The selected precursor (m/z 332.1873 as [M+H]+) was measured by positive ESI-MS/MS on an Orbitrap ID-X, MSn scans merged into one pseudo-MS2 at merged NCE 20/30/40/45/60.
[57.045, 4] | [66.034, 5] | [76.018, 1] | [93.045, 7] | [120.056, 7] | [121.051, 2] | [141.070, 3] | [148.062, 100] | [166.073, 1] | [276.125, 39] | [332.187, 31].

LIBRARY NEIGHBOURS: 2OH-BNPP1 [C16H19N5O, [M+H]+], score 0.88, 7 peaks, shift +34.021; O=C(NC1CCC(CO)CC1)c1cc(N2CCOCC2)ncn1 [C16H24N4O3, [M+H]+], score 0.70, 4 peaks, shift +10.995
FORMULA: C20H21N5
FRAGMENTS: 276.125 C16H14N5+, 148.062 C6H6N5+
CLASS: Naphthalenes
GROUPS: benzene ring; pyrazole; pyrimidine
SMILES: CC(C)(C)n1nc(Cc2cccc3ccccc23)c2c(N)ncnc21
